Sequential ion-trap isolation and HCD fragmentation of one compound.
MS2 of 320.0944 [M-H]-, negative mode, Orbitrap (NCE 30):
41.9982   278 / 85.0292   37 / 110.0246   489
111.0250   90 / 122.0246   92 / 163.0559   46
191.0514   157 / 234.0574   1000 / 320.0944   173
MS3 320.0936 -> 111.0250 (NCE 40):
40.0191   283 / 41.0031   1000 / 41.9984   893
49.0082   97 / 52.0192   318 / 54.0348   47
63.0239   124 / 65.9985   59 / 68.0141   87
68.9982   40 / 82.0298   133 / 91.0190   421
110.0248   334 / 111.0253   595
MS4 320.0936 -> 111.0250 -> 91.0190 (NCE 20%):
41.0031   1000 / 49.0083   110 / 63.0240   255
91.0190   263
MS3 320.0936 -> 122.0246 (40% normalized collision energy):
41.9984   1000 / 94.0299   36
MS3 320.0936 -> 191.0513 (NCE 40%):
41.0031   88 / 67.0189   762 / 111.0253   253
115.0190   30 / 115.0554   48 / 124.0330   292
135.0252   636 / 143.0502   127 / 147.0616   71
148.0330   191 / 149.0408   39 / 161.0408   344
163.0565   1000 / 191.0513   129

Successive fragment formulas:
C16H15FNO5- -(C10H11NO4)-> C6H4FO- -(FH)-> C6H3O-
C16H15FNO5- -(C10H11FO3)-> C6H4NO2-
C16H15FNO5- -(C5H7NO3)-> C11H8FO2-
Question: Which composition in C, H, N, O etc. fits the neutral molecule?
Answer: C16H16FNO5
Question: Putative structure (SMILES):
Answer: N(C(=O)c1ccc(COc2ccc(F)cc2)o1)C(C)CC(=O)O
